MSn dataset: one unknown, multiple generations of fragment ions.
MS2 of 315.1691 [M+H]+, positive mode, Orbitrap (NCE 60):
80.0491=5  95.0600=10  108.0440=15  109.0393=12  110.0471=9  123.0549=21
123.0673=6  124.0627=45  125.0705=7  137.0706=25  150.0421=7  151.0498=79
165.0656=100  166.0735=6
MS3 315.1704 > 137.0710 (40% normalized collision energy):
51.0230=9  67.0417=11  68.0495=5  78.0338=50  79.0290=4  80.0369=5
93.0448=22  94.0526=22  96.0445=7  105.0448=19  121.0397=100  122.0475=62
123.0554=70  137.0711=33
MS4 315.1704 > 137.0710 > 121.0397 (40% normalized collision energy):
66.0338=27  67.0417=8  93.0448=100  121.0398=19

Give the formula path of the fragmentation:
C18H23N2O3+ -(C11H14O2)-> C7H9N2O+ -(CH4)-> C6H5N2O+
FORMULA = C18H22N2O3
SMILES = COc1ccc(NC(=O)COc2ccc(C(C)(C)C)cc2)cn1
